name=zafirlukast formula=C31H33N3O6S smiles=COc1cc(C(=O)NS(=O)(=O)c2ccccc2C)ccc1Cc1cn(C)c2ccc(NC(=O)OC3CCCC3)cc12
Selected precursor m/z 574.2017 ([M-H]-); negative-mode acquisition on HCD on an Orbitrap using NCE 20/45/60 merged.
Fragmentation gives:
strong (>30%): 574.1995 [C31H32N3O6S-] 462.1475 432.1006
medium (5-30%): 488.1265 107.0496 [C7H7O-] 447.1232 458.0806 170.0274 [C7H8NO2S-]
